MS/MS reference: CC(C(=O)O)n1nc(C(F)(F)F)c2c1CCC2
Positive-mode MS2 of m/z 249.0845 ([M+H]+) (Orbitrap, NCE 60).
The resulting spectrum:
65.0384  9% / 80.0493  8% / 106.0650  7% / 109.0447  8% / 115.0352  16% / 119.0602  10% C7H7N2+ / 122.0399  9% / 130.0462  9% / 133.0759  24% C8H9N2+ / 134.0838  14% C8H10N2+ / 136.0556  8% / 142.0463  10% C7H6F2N+ / 148.0366  16% / 155.0414  16% C7H5F2N2+ / 157.0571  19% C7H7F2N2+ / 162.0525  11% / 163.0663  15% C9H8FN2+ / 175.0477  25% C7H6F3N2+ / 183.0728  100% C9H9F2N2+ / 203.0790  42% C9H10F3N2+
